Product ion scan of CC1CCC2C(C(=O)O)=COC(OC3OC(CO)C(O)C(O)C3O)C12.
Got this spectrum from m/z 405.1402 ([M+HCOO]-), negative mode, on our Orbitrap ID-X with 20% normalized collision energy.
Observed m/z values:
abundant (above 30% of base peak): [197.0815 [C10H13O4-], 359.1324 [C16H23O9-]]
less abundant (5-30%): [153.0921 [C9H13O2-]]
